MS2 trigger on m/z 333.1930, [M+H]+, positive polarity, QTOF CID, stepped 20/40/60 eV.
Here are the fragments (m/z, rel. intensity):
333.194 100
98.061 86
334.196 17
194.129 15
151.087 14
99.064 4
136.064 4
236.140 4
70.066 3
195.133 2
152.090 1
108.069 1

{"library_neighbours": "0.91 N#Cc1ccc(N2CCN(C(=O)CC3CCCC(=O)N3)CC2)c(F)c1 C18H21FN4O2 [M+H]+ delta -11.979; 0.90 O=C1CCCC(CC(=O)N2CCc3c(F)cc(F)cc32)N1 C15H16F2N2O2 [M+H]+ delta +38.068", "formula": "C17H24N4O3", "fragments": "236.140 C12H18N3O2+, 194.129 C10H16N3O+, 151.087 C8H11N2O+, 136.064 C7H8N2O+, 98.061 C5H8NO+", "diagnostic_ions": "70.066 = pyrrolinium (proline/pyrrolidine immonium)", "smiles": "COc1ccc(N2CCN(C(=O)CC3CCC(=O)N3C)CC2)nc1", "name": "5-{2-[4-(5-methoxypyridin-2-yl)piperazin-1-yl]-2-oxoethyl}-1-methylpyrrolidin-2-one"}
